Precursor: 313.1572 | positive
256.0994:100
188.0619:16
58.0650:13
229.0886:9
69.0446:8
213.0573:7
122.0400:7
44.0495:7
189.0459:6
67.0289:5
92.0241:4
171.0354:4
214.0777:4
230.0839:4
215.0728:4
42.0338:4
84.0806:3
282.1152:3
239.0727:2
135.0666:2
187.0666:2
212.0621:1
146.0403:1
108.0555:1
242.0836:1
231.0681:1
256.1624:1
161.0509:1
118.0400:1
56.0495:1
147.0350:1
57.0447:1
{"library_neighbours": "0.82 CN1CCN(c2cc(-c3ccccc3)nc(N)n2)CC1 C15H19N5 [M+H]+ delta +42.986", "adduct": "[M+H]+", "neutral_mass": "312.1499", "candidate_formulas": "C16H17FN6 (+0.2 ppm), C18H20F4 (-0.6 ppm), C9H25N6O2PS (+0.6 ppm), C13H26FO5P (-0.8 ppm), C13H18F2N6O (-3.5 ppm); 19 CHNOPSFCl formulas within 5 ppm", "formula": "C16H17FN6", "precursor_ion": "C16H18FN6+", "fragments": "256.0994 C13H11FN5+; 229.0886 C12H10FN4+; 188.0619 C10H7FN3+; 69.0446 C3H5N2+; 58.0650 C3H8N+", "rdbe": "11", "groups": "tertiary amine, nitrile, benzene ring, piperazine, pyrimidine, aryl fluoride", "smiles": "CN1CCN(c2nc(N)c(C#N)c(-c3ccc(F)cc3)n2)CC1", "instrument": "Orbitrap ID-X", "collision_energy": "NCE 60%"}
